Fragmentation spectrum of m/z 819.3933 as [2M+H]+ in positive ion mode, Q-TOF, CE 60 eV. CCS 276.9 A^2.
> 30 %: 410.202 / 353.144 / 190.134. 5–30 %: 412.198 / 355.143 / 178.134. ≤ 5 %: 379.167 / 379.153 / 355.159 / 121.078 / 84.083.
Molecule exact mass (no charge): 409.1936. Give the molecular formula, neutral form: C22H27N5OS. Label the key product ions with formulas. 410.202 C22H28N5OS+, 353.144 C19H21N4OS+, 190.134 C11H16N3+, 178.134 C10H16N3+. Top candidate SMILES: Cc1cc(C)c2c(C)c(C(=O)NCc3ccc(N4CCN(C)CC4)nc3)sc2n1. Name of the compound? 3,4,6-trimethyl-N-{[6-(4-methylpiperazin-1-yl)pyridin-3-yl]methyl}thieno[2,3-b]pyridine-2-carboxamide.
